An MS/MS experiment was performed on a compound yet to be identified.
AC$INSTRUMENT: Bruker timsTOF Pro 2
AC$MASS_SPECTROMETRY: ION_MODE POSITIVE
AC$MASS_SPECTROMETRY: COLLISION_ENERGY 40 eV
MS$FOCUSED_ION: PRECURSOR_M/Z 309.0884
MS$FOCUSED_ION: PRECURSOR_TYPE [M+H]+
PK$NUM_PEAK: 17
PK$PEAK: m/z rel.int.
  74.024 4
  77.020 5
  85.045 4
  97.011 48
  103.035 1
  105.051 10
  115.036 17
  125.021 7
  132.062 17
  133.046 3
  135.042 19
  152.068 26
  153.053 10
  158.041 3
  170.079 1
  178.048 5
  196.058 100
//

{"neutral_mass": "308.0806", "precursor_ion": "C12H16F3N2O2S+", "formula": "C12H15F3N2O2S", "rdbe": "5", "groups": "alcohol; urea; piperidine; thiophene; trifluoromethyl", "name": "4-hydroxy-N-[(thiophen-2-yl)methyl]-4-(trifluoromethyl)piperidine-1-carboxamide", "smiles": "c1csc(CNC(=O)N2CCC(O)(C(F)(F)F)CC2)c1"}
